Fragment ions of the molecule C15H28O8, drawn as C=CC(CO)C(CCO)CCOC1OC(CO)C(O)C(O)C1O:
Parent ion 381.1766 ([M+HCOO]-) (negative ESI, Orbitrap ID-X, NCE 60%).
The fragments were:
44.9978:999 59.0135:75 71.0135:32
